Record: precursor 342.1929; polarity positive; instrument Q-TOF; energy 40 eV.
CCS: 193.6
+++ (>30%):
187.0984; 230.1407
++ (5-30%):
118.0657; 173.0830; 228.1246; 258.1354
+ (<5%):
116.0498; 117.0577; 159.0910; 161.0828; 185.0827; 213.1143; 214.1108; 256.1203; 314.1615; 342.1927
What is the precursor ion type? [M+H]+. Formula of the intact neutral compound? C18H23N5O2. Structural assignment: O=C(C(O)C1CCC1)N1CCN(c2cc(-c3cccnc3)n[nH]2)CC1.
